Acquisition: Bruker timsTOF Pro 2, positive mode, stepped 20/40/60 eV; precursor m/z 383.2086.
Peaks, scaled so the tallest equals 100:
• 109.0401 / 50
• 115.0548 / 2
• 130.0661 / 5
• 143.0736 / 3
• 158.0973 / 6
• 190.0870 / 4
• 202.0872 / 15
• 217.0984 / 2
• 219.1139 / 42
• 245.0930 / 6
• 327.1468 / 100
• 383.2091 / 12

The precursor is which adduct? [M+H]+. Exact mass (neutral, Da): 382.2005. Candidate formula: C21H26N4O3. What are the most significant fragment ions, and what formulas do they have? 327.1468 C17H19N4O3+; 219.1139 C12H15N2O2+; 109.0401 C5H5N2O+. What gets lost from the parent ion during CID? C4H8 (butene) to 327.1468. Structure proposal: c1(N2CCOC2=O)cccc2c1CCN(C(=O)c1cnn(C(C)(C)C)c1C)C2. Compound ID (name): 3-[2-(1-tert-butyl-5-methyl-1H-pyrazole-4-carbonyl)-1,2,3,4-tetrahydroisoquinolin-5-yl]-1,3-oxazolidin-2-one.
